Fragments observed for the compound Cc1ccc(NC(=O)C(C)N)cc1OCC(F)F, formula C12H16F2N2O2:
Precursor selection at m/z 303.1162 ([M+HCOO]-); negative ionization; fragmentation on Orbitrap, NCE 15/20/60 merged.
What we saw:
                 mass RelativeIntensity [%]            Annotation
              44.9977                    27
             121.0529                     3               C7H7NO-
             148.0398                    70              C8H6NO2-
             257.1109                   100         C12H15F2N2O2-
